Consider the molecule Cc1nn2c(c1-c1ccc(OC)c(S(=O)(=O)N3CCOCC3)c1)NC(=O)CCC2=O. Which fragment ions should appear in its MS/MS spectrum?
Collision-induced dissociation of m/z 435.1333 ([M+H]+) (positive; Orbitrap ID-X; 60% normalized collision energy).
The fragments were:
peak_mz <- c(202.0972, 238.0973, 210.1022, 256.1080, 200.0815, 237.0896, 86.0596, 221.0947)
RelativeIntensity <- c(100, 87, 70, 65, 38, 37, 35, 33)
